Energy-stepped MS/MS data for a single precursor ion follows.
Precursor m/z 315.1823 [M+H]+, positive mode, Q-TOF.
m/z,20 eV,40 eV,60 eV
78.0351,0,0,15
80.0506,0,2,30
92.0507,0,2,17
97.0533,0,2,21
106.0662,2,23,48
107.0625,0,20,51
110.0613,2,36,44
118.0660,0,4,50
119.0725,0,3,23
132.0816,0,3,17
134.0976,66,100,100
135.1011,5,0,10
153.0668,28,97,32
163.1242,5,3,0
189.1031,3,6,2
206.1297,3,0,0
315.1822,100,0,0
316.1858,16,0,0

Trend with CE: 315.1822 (C17H23N4O2+) dominant early, 134.0976 (C9H12N+) dominant late.
formula	C17H22N4O2
smiles	Cc1cc(CCNC(=O)N2CC(C)(C)C2c2cccnc2)on1
